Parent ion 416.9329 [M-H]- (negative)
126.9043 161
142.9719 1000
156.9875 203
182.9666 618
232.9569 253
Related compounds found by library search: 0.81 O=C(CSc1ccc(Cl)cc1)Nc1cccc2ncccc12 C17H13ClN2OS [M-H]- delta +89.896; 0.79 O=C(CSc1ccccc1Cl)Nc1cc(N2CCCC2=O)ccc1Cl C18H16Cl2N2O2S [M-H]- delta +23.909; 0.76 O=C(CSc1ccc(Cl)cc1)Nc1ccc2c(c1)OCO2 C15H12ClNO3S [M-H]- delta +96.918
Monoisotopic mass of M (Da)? 417.9404
Give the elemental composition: C14H12ClIN2OS
What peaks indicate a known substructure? 126.9043 = iodide
functional_groups: amide; thioether; benzene ring; pyridine; aryl chloride
Please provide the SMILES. Cc1cc(I)cnc1NC(=O)CSc1ccc(Cl)cc1
What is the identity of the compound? 2-[(4-chlorophenyl)sulfanyl]-N-(5-iodo-3-methyl-2-pyridinyl)acetamide
Instrument: Orbitrap ID-X
Energy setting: 30% (normalized)
